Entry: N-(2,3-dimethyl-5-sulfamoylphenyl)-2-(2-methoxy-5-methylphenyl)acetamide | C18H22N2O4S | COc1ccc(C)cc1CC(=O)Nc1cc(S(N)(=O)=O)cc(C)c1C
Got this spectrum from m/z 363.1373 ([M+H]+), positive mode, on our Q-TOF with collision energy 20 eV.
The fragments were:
dominant (>30%):
135.081 254.154 363.137
intermediate (5-30%):
134.097 239.131 250.123 282.149 346.111
minor (<5%):
105.070 184.043 201.070 348.109
CCS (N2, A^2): 193.0
